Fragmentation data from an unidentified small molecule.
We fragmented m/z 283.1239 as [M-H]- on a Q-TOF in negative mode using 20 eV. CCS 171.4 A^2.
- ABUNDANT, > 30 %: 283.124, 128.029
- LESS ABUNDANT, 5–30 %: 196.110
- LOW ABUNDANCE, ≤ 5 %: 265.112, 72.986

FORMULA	C12H20N4O2S
SMILES	c1(NC(=O)N(C)CC2(O)CCCC2)nnc(CC)s1
